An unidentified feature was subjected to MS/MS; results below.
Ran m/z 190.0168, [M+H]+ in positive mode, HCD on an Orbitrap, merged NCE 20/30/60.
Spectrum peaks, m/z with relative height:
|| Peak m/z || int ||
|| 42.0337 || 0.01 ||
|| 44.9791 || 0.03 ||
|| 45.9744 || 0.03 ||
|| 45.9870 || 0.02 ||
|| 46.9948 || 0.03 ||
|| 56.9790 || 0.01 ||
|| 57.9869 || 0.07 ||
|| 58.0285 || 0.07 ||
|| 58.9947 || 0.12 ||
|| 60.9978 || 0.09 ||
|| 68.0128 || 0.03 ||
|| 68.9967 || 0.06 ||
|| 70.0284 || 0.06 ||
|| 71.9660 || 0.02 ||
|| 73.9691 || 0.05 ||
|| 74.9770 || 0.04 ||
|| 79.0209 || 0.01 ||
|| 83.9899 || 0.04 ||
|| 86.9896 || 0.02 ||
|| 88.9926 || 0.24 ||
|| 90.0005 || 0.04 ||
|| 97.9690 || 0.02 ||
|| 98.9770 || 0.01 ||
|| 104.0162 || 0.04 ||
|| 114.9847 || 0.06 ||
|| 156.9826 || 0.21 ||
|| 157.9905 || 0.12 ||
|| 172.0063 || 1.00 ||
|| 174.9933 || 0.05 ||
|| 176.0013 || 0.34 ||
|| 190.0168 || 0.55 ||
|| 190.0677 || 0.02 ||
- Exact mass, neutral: 189.0096
- What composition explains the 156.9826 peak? C5H3NO3S+
- Elemental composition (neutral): C6H7NO4S
- how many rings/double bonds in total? 4
- Which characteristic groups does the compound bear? carboxylic acid; methoxy
- Inferred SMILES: COc1snc(OC)c1C(=O)O
